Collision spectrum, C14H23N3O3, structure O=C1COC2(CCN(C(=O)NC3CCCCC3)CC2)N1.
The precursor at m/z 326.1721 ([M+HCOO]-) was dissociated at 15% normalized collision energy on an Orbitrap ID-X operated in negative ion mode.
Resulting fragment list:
strong (>30%): 44.9977 155.0820 [C7H11N2O2-] 280.1660 [C14H22N3O3-]
